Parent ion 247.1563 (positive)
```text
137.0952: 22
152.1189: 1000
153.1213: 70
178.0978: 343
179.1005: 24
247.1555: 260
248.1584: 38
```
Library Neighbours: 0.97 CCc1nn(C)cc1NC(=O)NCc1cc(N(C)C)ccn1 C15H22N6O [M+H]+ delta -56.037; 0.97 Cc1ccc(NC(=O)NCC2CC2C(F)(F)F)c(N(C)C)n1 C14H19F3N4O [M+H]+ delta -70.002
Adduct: [M+H]+
Formula: C13H18N4O
Smiles: CC#CCNC(=O)Nc1ccc(C(C)(C)C)nn1
Instrument: Bruker timsTOF Pro 2
Collision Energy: 20 eV
Ccs: 164.5
